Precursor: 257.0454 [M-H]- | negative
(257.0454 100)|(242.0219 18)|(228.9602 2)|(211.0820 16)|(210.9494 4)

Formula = C14H10O5
Fragments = 242.0219 C13H6O5-
Smiles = c1(OC)cc(O)c2c(=O)c3cc(O)ccc3oc2c1
Name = Gentisin
Main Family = Gentianaceae
Instrument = Orbitrap ID-X
Collision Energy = 20% (normalized)
